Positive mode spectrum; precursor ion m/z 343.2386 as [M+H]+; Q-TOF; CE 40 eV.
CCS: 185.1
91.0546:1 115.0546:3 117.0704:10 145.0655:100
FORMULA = C21H30N2O2
GROUPS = amide; tertiary amine; benzene ring; piperidine; morpholine
SMILES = O=C(c1ccc2c(c1)CCC2)N1CCC(CCN2CCOCC2)CC1
